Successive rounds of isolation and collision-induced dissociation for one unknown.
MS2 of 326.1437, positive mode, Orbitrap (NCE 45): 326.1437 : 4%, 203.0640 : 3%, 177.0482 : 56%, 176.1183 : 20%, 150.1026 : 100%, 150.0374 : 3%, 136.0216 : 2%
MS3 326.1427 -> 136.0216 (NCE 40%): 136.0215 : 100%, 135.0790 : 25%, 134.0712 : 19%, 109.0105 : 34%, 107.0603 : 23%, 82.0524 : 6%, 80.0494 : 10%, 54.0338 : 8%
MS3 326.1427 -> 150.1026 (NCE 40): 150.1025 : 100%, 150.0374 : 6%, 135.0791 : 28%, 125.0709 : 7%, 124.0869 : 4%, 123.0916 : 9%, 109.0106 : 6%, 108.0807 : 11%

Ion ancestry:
C17H20N5S+ -(C10H14N4)-> C7H6NS+
C17H20N5S+ -(C9H8N2S)-> C8H12N3+
{"adduct": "[M+H]+", "formula": "C17H19N5S", "smiles": "CCc1cnc(N2CCN(c3nc4ccccc4s3)CC2)nc1", "name": "2-[4-(5-ethylpyrimidin-2-yl)piperazin-1-yl]-1,3-benzothiazole"}
